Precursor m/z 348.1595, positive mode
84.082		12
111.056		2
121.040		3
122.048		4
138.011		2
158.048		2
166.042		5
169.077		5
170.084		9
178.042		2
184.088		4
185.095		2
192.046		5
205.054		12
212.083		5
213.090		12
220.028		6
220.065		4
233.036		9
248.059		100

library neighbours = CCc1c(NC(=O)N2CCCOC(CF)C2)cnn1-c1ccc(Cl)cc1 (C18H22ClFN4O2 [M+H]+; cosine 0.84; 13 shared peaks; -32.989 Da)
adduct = [M+H]+
formula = C17H22ClN5O
rdbe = 9
smiles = N(C)(C)C1CN(C(=O)Nc2cnn(-c3ccccc3Cl)c2CC)C1
name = N-[1-(2-chlorophenyl)-5-ethyl-1H-pyrazol-4-yl]-3-(dimethylamino)azetidine-1-carboxamide
instrument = Bruker timsTOF Pro 2
collision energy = 40 eV
ccs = 188.5
